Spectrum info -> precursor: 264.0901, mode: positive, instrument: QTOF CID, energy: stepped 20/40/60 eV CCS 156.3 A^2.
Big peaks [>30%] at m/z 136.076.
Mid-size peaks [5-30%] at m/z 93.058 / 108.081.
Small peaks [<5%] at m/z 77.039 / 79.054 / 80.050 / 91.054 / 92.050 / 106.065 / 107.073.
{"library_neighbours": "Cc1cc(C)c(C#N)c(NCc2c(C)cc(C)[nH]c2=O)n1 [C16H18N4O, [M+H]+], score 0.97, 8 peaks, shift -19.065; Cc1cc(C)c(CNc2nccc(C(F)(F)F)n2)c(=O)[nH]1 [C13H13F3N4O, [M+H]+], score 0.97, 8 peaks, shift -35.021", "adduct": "[M+H]+", "formula": "C13H14ClN3O", "precursor_ion": "C13H15ClN3O+", "fragments": "136.076 C8H10NO+; 108.081 C7H10N+; 93.058 C6H7N+", "groups": "pyridine, aryl chloride", "smiles": "Cc1cc(C)c(CNc2ccc(Cl)cn2)c(=O)[nH]1"}
